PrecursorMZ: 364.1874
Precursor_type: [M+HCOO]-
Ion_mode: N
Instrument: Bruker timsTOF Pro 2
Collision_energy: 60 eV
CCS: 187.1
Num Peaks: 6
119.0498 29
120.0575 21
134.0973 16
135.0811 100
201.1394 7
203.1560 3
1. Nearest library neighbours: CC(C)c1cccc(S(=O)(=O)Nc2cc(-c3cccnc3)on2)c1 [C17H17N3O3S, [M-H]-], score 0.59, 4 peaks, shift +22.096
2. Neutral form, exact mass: 319.1896
3. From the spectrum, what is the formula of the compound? C17H25N3O3
4. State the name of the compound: 3-{2-[3-(propan-2-yl)phenoxy]propanamido}pyrrolidine-1-carboxamide
5. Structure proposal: CC(Oc1cccc(C(C)C)c1)C(=O)NC1CCN(C(N)=O)C1
